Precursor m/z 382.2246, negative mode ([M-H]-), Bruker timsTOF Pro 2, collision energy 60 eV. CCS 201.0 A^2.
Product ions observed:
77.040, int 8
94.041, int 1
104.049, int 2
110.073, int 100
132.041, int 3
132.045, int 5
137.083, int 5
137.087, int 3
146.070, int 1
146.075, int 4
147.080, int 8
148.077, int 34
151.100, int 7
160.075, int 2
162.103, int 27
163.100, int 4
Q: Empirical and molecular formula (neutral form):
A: C21H29N5O2
Q: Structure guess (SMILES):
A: CC(=O)N(CCC(=O)NC1CCCn2nc(C(C)C)nc21)Cc1ccccc1
